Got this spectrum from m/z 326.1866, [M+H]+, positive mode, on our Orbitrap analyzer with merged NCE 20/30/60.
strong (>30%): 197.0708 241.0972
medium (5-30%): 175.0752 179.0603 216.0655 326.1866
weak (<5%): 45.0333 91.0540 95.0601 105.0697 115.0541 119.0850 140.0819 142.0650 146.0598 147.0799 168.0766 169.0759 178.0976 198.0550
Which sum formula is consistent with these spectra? C19H23N3O2. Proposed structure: CCN(CCNC(=O)c1ccc(-c2ccccc2)[nH]c1=O)C1CC1.
